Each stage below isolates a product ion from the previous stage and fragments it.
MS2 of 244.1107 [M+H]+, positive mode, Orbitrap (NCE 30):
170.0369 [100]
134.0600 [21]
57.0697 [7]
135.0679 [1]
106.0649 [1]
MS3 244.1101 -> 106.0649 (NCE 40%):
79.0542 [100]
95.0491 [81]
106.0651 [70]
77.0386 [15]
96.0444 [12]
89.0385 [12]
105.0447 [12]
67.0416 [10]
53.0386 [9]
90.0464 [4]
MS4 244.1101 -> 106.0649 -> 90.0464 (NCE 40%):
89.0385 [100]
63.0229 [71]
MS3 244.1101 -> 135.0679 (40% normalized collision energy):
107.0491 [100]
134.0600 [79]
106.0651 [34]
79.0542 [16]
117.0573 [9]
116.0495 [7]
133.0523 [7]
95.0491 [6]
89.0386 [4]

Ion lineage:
C12H19ClNO2+ -(C5H11ClO2)-> C7H8N+ -(H2N)-> C7H6+
C12H19ClNO2+ -(C4H10ClO)-> C8H9NO+
- Composition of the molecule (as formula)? C12H18ClNO2
- Structure, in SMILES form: CC(C)(C)NCC(O)c1ccc(O)cc1Cl
- Chemical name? Hoku-81
